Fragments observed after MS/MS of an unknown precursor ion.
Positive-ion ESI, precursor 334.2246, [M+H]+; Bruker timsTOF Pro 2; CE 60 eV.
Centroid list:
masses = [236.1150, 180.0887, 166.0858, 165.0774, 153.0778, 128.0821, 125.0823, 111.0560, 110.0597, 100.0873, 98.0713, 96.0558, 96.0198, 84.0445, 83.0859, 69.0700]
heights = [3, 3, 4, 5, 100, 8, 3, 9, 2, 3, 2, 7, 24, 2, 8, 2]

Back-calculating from [M+H]+, 334.2246 - 1.0073 yields a neutral mass of 333.2173 Da.
The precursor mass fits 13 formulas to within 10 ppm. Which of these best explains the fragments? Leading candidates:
C14H28FN5O3 -0.9 ppm, 82%
C15H32N3O3P -2.4 ppm, 85%
C17H27N5O2 +2.5 ppm, 100%
C12H28ClN9 +5.1 ppm, 95%
C15H26F3N5 +9.9 ppm, 87%
Final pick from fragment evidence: C17H27N5O2, at +2.5 ppm, RDBE 7.
Product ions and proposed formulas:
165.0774 C7H9N4O+, loss of C10H19NO
153.0778 C6H9N4O+, loss of C11H19NO
96.0558 C4H6N3+, loss of C13H22N2O2
96.0198 C3H2N3O+, loss of C14H26N2O
83.0859 C6H11+, loss of C11H17N5O2
Substructures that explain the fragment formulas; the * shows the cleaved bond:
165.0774 *Cc1nnc2n1CCN(C)C2=O
153.0778 *c1nnc2n1CCN(C)C2=O
Our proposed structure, CC(C)C1CCC(C(=O)NCc2nnc3n2CCN(C)C3=O)CC1, matches the formula C17H27N5O2.
